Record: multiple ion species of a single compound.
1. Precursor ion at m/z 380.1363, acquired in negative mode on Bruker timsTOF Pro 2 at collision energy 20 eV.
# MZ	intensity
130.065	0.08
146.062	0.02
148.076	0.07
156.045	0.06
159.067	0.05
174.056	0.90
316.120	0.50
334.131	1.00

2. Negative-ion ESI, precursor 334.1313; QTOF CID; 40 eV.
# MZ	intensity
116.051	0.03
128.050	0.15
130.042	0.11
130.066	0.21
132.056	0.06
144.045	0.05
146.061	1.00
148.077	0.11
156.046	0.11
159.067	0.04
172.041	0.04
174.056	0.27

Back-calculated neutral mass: 335.1381 from 380.1363 as [M+HCOO]-; 335.1386 from 334.1313 as [M-H]-.
1. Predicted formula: C18H17N5O2
2. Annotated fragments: from the [M+HCOO]- precursor, 334.131 C18H16N5O2-; 316.120 C18H14N5O-; 174.056 C10H8NO2-; 148.076 C9H10NO-; 130.065 C9H8N-
3. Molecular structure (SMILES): O=C(Nc1cnn(-c2ccccn2)c1)NC1c2ccccc2CC1O
